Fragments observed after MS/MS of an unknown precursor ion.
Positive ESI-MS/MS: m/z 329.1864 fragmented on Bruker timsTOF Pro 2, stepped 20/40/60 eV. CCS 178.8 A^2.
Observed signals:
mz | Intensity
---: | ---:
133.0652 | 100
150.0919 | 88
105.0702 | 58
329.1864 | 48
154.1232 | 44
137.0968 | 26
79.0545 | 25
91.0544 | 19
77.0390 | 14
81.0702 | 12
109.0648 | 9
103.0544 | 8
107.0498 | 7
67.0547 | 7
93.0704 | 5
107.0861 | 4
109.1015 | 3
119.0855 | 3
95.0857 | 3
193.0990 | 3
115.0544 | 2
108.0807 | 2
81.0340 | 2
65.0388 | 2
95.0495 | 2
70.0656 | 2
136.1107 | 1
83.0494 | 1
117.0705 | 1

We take [M+H]+, so the intact neutral weighs 329.1864 - 1.0073 = 328.1791 Da.
Formula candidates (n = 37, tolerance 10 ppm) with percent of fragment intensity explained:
C12H24N8OS -0.8 ppm, 100%
C19H24N2O3 +1.3 ppm, 99%
C16H25FN2O4 -2.2 ppm, 99%
C13H25N6O2P +4.5 ppm, 100%
C15H20N8O +9.5 ppm, 99%
Coverage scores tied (C19H24N2O3, C12H24N8OS); formula set to C19H24N2O3 (+1.3 ppm, RDBE 9).
Annotated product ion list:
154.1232 C9H16NO+, loss of C10H9NO2
150.0919 C9H12NO+, loss of C10H13NO2
137.0968 C9H13O+, loss of C10H12N2O2
133.0652 C9H9O+, loss of C10H16N2O2
105.0702 C8H9+, loss of C11H16N2O3
Structural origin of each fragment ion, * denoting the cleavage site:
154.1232 *NC1C2CCOC2C12CCC2
137.0968 *C1C2CCOC2C12CCC2
133.0652 *C1COc2ccccc2C1
The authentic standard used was 1-(3,4-dihydro-2H-1-benzopyran-3-yl)-3-{4-oxaspiro[bicyclo[3.2.0]heptane-6,1'-cyclobutan]-7-yl}urea, C19H24N2O3, SMILES C1CCC12C(NC(=O)NC1COc3ccccc3C1)C1CCOC12.
